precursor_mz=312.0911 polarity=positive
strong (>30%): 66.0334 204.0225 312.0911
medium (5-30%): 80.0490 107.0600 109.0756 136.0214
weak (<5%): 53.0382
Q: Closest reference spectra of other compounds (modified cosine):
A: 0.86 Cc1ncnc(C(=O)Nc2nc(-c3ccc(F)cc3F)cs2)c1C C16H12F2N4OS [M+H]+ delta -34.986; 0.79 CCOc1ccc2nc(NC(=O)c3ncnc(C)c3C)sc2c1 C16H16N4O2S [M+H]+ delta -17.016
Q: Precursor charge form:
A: [M+H]+
Q: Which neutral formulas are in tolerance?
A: C11H18FNO6S (-0.2 ppm), C14H15ClFN3O2 (+0.5 ppm), C15H13N5OS (-0.8 ppm), C11H16ClF2N3O3 (-3.2 ppm); 26 CHNOPSFCl formulas within 5 ppm
Q: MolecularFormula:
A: C15H13N5OS
Q: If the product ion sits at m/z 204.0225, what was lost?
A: C6H8N2
Q: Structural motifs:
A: amide; pyridine; thiazole; pyrimidine
Q: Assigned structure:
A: Cc1ncnc(C(=O)Nc2nc(-c3ccccn3)cs2)c1C
Q: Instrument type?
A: Orbitrap ID-X, MSn scans merged into one pseudo-MS2
Q: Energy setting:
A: stepped or merged NCE 15/20/40/60
